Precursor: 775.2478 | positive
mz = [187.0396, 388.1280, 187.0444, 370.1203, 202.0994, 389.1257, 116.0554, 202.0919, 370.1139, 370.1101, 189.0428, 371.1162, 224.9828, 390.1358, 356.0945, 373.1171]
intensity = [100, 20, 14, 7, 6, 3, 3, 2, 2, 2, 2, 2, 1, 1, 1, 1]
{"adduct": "[2M+H]+", "formula": "C22H17N3O4", "fragments": "388.1280 C22H18N3O4+; 370.1203 C22H16N3O3+; 187.0396 C11H7O3+", "groups": "amide, benzene ring, pyrimidine", "smiles": "c1ccc2c(C)c(C(=O)Nc3cccc(-c4nc(C)cc(=O)[nH]4)c3)c(=O)oc2c1", "instrument": "Bruker timsTOF Pro 2", "collision_energy": "60 eV", "ccs": "270.2"}
